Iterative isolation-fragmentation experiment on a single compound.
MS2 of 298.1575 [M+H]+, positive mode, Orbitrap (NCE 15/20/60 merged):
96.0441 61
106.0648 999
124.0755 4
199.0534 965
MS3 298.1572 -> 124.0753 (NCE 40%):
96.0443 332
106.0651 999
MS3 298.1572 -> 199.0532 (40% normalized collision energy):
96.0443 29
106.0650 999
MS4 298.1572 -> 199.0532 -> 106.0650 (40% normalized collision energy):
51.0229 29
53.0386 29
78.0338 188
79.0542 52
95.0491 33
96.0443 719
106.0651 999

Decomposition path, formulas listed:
C14H24N3O2S+ -(C6H13N)-> C8H11N2O2S+ -(CH3NO2S)-> C7H8N+
Formula	C14H23N3O2S
Smiles	C1CC(C)CCN1S(=O)(=O)N(C)C(C)c1ccccn1
